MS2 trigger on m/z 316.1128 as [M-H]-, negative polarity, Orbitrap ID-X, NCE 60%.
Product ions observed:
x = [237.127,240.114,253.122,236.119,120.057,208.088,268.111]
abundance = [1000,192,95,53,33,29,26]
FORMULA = C16H19N3O2S
SMILES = CCc1cc(Nc2ccc(S(C)(=O)=O)cc2)nc(C2CC2)n1
NAME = 2-cyclopropyl-6-ethyl-N-(4-methanesulfonylphenyl)pyrimidin-4-amine
